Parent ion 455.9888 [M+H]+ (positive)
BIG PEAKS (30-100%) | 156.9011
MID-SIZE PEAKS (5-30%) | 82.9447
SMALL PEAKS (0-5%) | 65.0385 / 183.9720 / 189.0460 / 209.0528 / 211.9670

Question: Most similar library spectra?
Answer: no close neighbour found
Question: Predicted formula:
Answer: C16H11Cl3F3N3O3
Question: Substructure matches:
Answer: ester, amide, benzene ring, pyrazole, trifluoromethyl
Question: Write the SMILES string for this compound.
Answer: CCOC(=O)c1cnn(-c2ccc(NC(=O)C(Cl)=C(Cl)Cl)cc2)c1C(F)(F)F
Question: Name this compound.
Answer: Pyr3
Question: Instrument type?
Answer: Orbitrap ID-X
Question: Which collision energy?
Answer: NCE 60
